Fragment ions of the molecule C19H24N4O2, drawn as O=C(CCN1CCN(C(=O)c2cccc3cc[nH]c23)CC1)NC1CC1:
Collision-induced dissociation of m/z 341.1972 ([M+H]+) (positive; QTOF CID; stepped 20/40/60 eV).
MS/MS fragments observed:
strong (>30%): 341.1979 242.1294 144.0449 116.0498
medium (5-30%): 99.0919
weak (<5%): 89.0385
CCS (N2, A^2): 191.3
